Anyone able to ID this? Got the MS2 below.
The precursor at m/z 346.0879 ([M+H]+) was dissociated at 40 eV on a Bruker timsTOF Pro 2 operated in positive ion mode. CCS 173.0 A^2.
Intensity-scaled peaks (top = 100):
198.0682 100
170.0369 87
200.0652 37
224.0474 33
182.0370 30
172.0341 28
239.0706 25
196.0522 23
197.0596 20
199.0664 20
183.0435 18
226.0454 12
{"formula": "C15H20ClNO4S", "groups": "amide, methoxy, benzene ring, aryl chloride", "smiles": "COc1ccc(Cl)c2c1N(C(=O)CS(=O)(=O)C(C)C)CCC2", "name": "1-(5-chloro-8-methoxy-1,2,3,4-tetrahydroquinolin-1-yl)-2-(propane-2-sulfonyl)ethan-1-one"}
